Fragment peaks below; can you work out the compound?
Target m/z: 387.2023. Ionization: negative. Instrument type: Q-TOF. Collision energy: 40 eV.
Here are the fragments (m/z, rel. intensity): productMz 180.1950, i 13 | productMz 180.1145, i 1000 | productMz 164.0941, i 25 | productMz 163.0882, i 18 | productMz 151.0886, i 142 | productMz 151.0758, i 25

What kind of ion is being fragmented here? [M-H]-
Elemental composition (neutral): C18H27F3N4O2
Translate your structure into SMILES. CCc1n[nH]c(=O)c(CNC(=O)NC(C2CCCCC2)C(F)(F)F)c1CC
